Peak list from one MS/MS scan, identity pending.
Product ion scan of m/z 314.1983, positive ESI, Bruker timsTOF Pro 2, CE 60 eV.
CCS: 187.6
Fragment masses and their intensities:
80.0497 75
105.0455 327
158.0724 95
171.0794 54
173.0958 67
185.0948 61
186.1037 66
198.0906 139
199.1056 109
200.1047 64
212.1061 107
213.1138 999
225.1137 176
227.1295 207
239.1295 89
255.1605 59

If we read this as [M+H]+, the neutral should be 314.1983 - 1.0073 = 313.1910 Da.
Within 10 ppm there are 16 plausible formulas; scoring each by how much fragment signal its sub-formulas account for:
C17H23N5O +2.4 ppm, 96%
C9H27N7O3S +4.5 ppm, 73%
C11H28ClN5O3 +9.4 ppm, 66%
Fragment-based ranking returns C17H23N5O; error = +2.4 ppm, RDBE = 9.
Fragment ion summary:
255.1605 C15H19N4+, loss of C2H5NO
239.1295 C14H15N4+, loss of C3H9NO
227.1295 C13H15N4+, loss of C4H9NO
225.1137 C13H13N4+, loss of C4H11NO
213.1138 C12H13N4+, loss of C5H11NO
186.1037 C11H12N3+, loss of C6H12N2O
158.0724 C9H8N3+, loss of C8H16N2O
105.0455 C6H5N2+, loss of C11H19N3O
80.0497 C5H6N+, loss of C12H18N4O
Putative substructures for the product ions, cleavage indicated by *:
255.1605 *CCN(CC*)c1cc(CC)nc(-c2ccncc2)n1
186.1037 *c1cc(CC)nc(-c2ccncc2)n1
158.0724 *c1cc(*)nc(-c2ccncc2)n1
105.0455 *c1cc(CC)nc(*)n1
Match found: C17H23N5O / CCc1cc(N2CCN(CCO)CC2)nc(-c2ccncc2)n1
